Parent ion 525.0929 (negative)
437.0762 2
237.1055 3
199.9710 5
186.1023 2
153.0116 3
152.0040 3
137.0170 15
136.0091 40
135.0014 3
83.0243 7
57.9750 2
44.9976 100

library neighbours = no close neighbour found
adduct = [M+HCOO]-
formula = C20H24N4O4S3
fragments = 237.1055 C12H17N2OS-, 137.0170 C6H5N2S-, 136.0091 C6H4N2S-, 135.0014 C6H3N2S-, 83.0243 C3H3N2O-
smiles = Cc1nc(-c2cc(S(=O)(=O)N3CCC(C(=O)NCCc4cccs4)CC3)c(C)s2)no1
instrument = Orbitrap ID-X
collision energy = NCE 60%
